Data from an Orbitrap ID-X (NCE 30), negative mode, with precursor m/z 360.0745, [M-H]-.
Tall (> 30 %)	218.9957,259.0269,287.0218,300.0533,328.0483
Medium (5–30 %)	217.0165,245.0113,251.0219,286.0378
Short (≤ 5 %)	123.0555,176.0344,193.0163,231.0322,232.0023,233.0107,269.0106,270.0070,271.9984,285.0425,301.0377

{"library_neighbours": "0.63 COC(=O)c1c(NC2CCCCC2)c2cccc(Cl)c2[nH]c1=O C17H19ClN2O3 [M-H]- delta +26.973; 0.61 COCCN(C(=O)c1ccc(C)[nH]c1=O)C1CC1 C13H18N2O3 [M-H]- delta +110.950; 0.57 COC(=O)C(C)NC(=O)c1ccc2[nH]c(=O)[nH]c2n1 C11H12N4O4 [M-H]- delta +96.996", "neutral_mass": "361.0829", "formula": "C17H16ClN3O4", "precursor_ion": "C17H15ClN3O4-", "neutral_losses": "CH4O (methanol) to 328.0483", "groups": "ester, methoxy, benzene ring, pyridine, aryl chloride", "smiles": "COC(=O)c1c(NCc2c(C)noc2C)c2cccc(Cl)c2[nH]c1=O"}
